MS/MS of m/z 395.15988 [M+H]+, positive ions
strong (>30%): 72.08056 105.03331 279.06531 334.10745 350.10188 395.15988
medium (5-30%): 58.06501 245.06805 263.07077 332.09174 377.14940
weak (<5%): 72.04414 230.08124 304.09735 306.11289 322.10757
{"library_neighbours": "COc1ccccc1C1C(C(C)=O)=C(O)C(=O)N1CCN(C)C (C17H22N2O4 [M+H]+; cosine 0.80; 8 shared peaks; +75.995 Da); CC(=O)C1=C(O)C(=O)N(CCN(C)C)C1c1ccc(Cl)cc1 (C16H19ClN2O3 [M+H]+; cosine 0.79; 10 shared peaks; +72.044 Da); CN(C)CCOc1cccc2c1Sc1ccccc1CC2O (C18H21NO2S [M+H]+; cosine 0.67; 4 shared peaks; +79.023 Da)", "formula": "C22H22N2O5", "precursor_ion": "C22H23N2O5+", "fragments": "350.10188 C20H16NO5+; 279.06531 C17H11O4+; 72.08056 C4H10N+", "neutral_losses": "C2H7N (dimethylamine or ethylamine) to 350.10188", "rdbe": "13", "smiles": "C(O)(=C1C(=O)C(=O)N(CCN(C)C)C1c1ccc2c(c1)OCO2)c1ccccc1", "instrument": "Orbitrap ID-X", "collision_energy": "NCE 30"}
